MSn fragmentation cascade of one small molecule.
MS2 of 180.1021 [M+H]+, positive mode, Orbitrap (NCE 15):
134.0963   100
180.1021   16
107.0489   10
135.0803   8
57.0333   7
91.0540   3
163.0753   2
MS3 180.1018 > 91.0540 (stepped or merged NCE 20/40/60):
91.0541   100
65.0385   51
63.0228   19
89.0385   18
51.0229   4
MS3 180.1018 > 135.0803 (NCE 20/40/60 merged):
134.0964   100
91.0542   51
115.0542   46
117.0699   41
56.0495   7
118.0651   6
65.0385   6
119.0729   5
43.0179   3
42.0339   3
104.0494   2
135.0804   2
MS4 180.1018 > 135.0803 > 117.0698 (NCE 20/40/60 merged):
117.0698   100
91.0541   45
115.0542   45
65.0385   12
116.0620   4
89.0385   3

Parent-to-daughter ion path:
C10H14NO2+ -(C3H7NO2)-> C7H7+
C10H14NO2+ -(CH3NO)-> C9H11O+ -(H2O)-> C9H9+
1. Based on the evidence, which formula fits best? C10H13NO2
2. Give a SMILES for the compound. OC(=O)C(N)C(C)c1ccccc1
